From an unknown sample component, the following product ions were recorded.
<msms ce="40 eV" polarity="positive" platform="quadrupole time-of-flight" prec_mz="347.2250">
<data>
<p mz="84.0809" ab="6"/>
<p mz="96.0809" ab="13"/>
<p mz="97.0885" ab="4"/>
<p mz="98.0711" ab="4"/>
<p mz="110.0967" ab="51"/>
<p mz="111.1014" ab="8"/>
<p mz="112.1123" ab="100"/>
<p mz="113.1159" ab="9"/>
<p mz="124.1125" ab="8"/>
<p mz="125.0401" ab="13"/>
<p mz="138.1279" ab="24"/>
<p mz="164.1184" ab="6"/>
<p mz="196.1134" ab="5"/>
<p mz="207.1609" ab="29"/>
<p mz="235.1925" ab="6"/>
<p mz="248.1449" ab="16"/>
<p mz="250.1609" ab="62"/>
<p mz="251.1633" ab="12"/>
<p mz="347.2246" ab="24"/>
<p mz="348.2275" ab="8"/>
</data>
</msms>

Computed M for [M+H]+: 347.2250 - 1.0073 = 346.2177
22 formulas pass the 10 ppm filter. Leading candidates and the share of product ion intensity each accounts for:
C16H28F2N4O2 -0.9 ppm, 73%
C19H27FN4O +2.4 ppm, 91%
C11H26N10O3 -3.5 ppm, 86%
C22H26N4 +5.7 ppm, 87%
C14H30N6O2S +7.6 ppm, 73%
C19H27FN4O is favoured by the fragmentation data (+2.4 ppm; RDBE 8).
My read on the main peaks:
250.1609 C15H21FNO+, loss of C4H7N3
248.1449 C15H19FNO+, loss of C4H9N3
207.1609 C11H19N4+, loss of C8H9FO
138.1279 C9H16N+, loss of C10H12FN3O
125.0401 C7H6FO+, loss of C12H22N4
124.1125 C8H14N+, loss of C11H14FN3O
112.1123 C7H14N+, loss of C12H14FN3O
110.0967 C7H12N+, loss of C12H16FN3O
96.0809 C6H10N+, loss of C13H18FN3O
Substructures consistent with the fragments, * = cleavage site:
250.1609 *CC1CCCN(CCCOc2ccc(F)cc2)C1
248.1449 *CC1CCCN(CCCOc2ccc(F)cc2)C1
207.1609 *CN1CCCC(Cn2nc(C)nc2C)C1
138.1279 *CCCN1CCCC(C*)C1
The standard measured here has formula C19H27FN4O and structure Cc1nc(C)n(CC2CCCN(CCCOc3ccc(F)cc3)C2)n1.
